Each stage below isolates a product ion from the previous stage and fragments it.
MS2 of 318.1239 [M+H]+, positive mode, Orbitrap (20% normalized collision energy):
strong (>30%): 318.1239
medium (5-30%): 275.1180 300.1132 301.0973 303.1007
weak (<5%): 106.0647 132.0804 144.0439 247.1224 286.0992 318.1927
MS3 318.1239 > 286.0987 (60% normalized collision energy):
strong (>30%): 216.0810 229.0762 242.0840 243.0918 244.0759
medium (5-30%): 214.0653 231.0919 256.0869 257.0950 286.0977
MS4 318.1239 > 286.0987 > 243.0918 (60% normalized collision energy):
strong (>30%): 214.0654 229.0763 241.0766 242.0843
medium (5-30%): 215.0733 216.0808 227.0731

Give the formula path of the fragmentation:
C19H16N3O2+ -(CH4O)-> C18H12N3O+ -(CHNO)-> C17H11N2+
{"formula": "C19H15N3O2", "name": "CP21R7", "smiles": "Cn1cc(C2=C(c3cccc(N)c3)C(=O)NC2=O)c2ccccc21"}
